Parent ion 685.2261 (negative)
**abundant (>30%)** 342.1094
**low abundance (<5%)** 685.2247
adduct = [2M-H]-
formula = C17H17N3O5
precursor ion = C34H33N6O10-
fragments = 342.1094 C17H16N3O5-
rdbe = 11
instrument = Bruker timsTOF Pro 2
collision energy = 20 eV
ccs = 251.9
